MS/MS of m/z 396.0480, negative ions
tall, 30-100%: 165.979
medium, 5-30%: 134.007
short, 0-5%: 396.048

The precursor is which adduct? [M-H]-. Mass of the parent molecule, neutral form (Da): 397.0555. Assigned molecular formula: C19H15N3O3S2. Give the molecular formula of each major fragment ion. 165.979 C7H4NS2-; 134.007 C7H4NS-. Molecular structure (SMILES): COc1cc(C=C(C#N)C(N)=O)cc(CSc2nc3ccccc3s2)c1O. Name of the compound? Tyrphostin AG 825. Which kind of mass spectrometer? Orbitrap ID-X. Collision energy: merged NCE 15/20/60.
